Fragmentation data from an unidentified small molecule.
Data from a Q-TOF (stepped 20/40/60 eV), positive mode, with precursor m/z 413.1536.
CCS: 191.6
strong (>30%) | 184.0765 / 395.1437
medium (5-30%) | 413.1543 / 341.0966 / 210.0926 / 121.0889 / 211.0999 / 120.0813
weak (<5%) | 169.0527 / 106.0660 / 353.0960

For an [M+H]+ ion, the uncharged species has mass 413.1536 - 1.0073 = 412.1463 Da.
Accurate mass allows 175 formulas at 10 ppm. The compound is C22H24N2O4S (+1.6 ppm, 12 rings plus double bonds).
So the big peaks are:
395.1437 C22H23N2O3S+, loss of water (H2O)
341.0966 C18H17N2O3S+, loss of C4H8O
210.0926 C14H12NO+, loss of C8H13NO3S
121.0889 C8H11N+, loss of C14H14NO4S
120.0813 C8H10N+, loss of C14H15NO4S
Best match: c1ccc(C(=O)N(C)c2ccccc2)cc1S(=O)(=O)N1CC2CC3CC2C1C3O [C22H24N2O4S]
